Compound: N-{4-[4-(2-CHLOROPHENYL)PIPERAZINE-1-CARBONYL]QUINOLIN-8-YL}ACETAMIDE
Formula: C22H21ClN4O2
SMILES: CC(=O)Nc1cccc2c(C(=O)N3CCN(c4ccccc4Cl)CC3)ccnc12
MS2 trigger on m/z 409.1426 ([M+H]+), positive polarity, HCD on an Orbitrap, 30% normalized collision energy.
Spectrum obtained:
(409.1425,0.241), (391.1318,0.196), (367.1315,1.000), (259.0633,0.056), (213.0658,0.104), (197.0707,0.181), (171.0553,0.291), (169.0759,0.410)
